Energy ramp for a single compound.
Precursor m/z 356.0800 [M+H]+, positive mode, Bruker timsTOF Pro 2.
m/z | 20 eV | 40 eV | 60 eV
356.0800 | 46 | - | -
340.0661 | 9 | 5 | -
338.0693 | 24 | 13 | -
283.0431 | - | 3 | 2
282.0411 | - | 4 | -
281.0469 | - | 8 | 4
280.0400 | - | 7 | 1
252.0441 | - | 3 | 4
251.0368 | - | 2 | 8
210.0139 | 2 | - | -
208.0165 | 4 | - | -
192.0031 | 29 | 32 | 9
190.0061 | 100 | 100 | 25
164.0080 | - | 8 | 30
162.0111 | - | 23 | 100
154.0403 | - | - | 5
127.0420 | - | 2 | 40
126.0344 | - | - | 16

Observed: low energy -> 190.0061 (C10H5ClNO+) base peak; high energy -> 162.0111 (C9H5ClN+) base peak.
Assigned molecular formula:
C18H14ClN3O3
Give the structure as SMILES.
NC(=O)COc1ccc(NC(=O)c2cc(Cl)cc3cccnc23)cc1
